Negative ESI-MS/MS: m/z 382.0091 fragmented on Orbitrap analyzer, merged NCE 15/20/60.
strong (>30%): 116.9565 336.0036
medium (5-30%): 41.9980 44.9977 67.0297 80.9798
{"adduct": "[M+HCOO]-", "neutral_mass": "337.0110", "fragments": "336.0036 C14H11ClN3OS2-; 116.9565 C4H2ClS-; 80.9798 C4HS-; 67.0297 C3H3N2-; 41.9980 CNO-", "formula": "C14H12ClN3OS2", "rdbe": "10", "smiles": "O=C(NCC(c1cccs1)n1cccn1)c1ccc(Cl)s1"}
